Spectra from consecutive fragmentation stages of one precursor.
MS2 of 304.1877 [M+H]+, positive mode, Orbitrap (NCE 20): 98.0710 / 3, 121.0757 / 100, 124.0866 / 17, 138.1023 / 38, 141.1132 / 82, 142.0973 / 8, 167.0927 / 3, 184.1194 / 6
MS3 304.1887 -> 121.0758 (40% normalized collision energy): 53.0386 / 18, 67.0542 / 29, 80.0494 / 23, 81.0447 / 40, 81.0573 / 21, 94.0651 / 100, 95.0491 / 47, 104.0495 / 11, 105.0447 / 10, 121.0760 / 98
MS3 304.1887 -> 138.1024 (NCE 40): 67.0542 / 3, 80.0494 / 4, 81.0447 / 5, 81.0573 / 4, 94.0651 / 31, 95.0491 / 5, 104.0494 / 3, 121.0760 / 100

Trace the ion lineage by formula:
C14H22N7O+ -(C7H13N5O)-> C7H9N2+
C14H22N7O+ -(C7H10N4O)-> C7H12N3+
Formula: C14H21N7O
Smiles: CCc1nc(C(C)NC(=O)NC2CCCc3cn[nH]c32)n[nH]1
